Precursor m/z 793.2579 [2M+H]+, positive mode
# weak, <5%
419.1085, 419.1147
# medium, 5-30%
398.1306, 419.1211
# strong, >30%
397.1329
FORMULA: C20H20N4O3S
FRAGMENTS: 397.1329 C20H21N4O3S+
INSTRUMENT: Bruker timsTOF Pro 2
COLLISION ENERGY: 20 eV
CCS: 267.0
